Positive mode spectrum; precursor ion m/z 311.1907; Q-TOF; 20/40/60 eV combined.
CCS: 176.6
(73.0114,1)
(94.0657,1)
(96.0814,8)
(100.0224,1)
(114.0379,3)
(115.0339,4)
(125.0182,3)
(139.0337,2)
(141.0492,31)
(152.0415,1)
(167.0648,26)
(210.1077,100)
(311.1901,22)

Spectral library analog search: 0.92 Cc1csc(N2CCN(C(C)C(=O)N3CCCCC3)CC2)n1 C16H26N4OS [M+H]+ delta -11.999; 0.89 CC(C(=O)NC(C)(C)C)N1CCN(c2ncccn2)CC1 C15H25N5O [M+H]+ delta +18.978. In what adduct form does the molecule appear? [M+H]+. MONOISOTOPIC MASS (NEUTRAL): 310.1827. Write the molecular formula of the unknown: C15H26N4OS. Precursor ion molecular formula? C15H27N4OS+. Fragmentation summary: 210.1077 C10H16N3S+, 167.0648 C8H11N2S+, 141.0492 C6H9N2S+, 115.0339 C4H7N2S+, 96.0814 C6H10N+. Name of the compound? N,N-diethyl-2-[4-(4-methyl-1,3-thiazol-2-yl)piperazin-1-yl]propanamide. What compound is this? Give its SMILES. CCN(CC)C(=O)C(C)N1CCN(c2nc(C)cs2)CC1.
